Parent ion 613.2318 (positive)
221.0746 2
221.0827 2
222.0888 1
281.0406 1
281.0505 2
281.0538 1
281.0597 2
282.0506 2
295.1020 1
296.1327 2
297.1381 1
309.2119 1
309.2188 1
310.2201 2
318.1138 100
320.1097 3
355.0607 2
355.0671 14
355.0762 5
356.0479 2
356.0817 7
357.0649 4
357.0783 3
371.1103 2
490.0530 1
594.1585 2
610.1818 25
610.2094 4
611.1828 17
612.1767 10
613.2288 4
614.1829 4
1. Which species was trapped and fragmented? [2M+Na]+
2. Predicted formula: C15H18FNO4
3. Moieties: carboxylic acid, amide, methoxy, benzene ring, pyrrolidine, aryl fluoride
4. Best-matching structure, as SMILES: COCc1cc(C(=O)N2CCC(C)(C(=O)O)C2)ccc1F
5. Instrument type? Bruker timsTOF Pro 2
6. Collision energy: 20 eV
7. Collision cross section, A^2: 231.0
